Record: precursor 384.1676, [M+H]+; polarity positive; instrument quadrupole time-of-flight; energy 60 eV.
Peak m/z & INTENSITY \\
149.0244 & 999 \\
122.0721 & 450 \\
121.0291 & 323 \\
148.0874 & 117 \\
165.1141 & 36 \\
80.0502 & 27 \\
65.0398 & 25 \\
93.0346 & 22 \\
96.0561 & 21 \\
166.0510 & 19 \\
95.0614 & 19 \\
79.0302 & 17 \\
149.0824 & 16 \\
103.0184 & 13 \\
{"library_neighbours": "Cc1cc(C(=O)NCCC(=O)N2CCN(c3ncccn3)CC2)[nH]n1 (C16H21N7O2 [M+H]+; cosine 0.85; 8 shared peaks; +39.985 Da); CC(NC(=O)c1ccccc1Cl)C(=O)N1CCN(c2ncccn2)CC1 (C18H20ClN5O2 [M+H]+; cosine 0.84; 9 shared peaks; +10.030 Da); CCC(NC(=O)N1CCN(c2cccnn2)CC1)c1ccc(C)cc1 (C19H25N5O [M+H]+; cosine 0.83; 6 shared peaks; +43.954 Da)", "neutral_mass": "383.1594", "formula": "C19H21N5O4", "fragments": "165.1141 C8H13N4+; 149.0244 C8H5O3+; 148.0874 C8H10N3+; 122.0721 C6H8N3+; 121.0291 C7H5O2+", "rdbe": "12", "smiles": "O=C(O)c1cccc(C(=O)NCCC(=O)N2CCN(c3ncccn3)CC2)c1"}
